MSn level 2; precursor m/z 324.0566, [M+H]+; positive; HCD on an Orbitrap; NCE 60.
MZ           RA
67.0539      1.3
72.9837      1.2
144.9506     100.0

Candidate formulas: C14H14ClN3O2S (-0.6 ppm), C10H4F3N9O (+0.7 ppm), C9H14ClF4N3OS (+3.4 ppm), C9H17ClF3N3S2 (-3.5 ppm); 42 CHNOPSFCl formulas within 5 ppm. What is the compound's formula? C14H14ClN3O2S. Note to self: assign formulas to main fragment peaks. 144.9506 C5H2ClOS+. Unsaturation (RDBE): 9. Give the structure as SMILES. O=C(c1ccc(Cl)s1)N1CCCC(Oc2cnccn2)C1.
